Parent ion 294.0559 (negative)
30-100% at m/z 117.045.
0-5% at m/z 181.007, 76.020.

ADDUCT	[M-H]-
FORMULA	C12H13N3O4S
FRAGMENTS	181.007 C7H5N2O2S-, 117.045 C7H5N2-, 76.020 C5H2N-
SMILES	Cc1ncc(S(=O)(=O)N2CCCC2C(=O)O)cc1C#N
NAME	1-[(5-cyano-6-methylpyridin-3-yl)sulfonyl]pyrrolidine-2-carboxylic acid
INSTRUMENT	Bruker timsTOF Pro 2
COLLISION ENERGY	40 eV
CCS	162.6
